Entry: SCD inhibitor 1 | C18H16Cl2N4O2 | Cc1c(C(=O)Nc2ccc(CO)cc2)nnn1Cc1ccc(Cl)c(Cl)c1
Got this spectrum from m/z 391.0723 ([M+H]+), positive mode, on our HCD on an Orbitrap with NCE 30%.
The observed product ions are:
* 67.018 ... 3
* 106.065 ... 77 C7H8N+
* 149.023 ... 3
* 158.976 ... 100 C7H5Cl2+
* 170.977 ... 3
* 174.079 ... 5
* 202.019 ... 2
* 212.003 ... 3
* 239.998 ... 2
* 268.005 ... 2 C11H8Cl2N3O+
* 286.016 ... 5
